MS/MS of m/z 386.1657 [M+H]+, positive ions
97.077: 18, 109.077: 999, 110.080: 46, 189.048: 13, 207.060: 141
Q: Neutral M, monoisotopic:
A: 385.1572
Q: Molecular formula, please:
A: C19H23N5O2S
Q: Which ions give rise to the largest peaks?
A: 207.060 C10H11N2OS+; 109.077 C6H9N2+
Q: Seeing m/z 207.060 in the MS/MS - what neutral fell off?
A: C9H13N3O
Q: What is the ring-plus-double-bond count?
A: 11
Q: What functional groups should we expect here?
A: amide, thiophene, pyrazole, pyrimidine
Q: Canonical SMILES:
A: Cc1c(CNC(=O)CCn2cnc3sc4c(c3c2=O)CCCC4)cnn1C
Q: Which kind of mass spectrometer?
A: Bruker timsTOF Pro 2
Q: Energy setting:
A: 60 eV
Q: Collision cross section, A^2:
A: 181.4
